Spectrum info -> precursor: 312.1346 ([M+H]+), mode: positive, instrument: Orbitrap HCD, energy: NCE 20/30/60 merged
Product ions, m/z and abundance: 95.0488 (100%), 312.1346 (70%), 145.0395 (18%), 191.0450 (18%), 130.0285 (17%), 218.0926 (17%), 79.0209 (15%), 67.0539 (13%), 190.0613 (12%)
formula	C17H17N3O3
smiles	CCn1nc(C(=O)NC(C)c2ccco2)c2ccccc2c1=O
